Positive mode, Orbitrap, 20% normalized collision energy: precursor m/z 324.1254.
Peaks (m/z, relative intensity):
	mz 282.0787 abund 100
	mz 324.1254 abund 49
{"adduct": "[M+H]+", "candidate_formulas": "C17H14FN5O (-0.4 ppm), C11H22ClN5O2S (-0.5 ppm), C14H20F3NO2S (+4.5 ppm); 23 CHNOPSFCl formulas within 5 ppm", "formula": "C17H14FN5O", "neutral_losses": "C3H6 (propene) to 282.0787", "smiles": "CC(C)n1nnc2ccc(-c3noc(-c4ccc(F)cc4)n3)cc21", "name": "6-[5-(4-FLUOROPHENYL)-1,2,4-OXADIAZOL-3-YL]-1-(PROPAN-2-YL)-1H-1,2,3-BENZOTRIAZOLE"}
